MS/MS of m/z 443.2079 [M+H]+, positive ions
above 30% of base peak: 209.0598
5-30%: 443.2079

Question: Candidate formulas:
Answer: C26H26N4O3 (+0.3 ppm), C19H31F4N2O3P (-0.5 ppm), C15H32Cl2F4N6 (+1.0 ppm), C22H35Cl2F3O (-2.4 ppm); 80 CHNOPSFCl formulas within 5 ppm
Question: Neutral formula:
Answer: C26H26N4O3
Question: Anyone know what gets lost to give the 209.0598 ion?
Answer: C12H18N4O
Question: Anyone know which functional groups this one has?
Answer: amide; ketone; benzene ring; piperazine; pyrazole
Question: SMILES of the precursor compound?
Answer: O=C(c1ccccc1)c1ccccc1C(=O)N1CCN(C(=O)c2cc3n(n2)CCCC3)CC1
Question: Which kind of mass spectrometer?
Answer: Orbitrap ID-X
Question: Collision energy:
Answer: 20% (normalized)
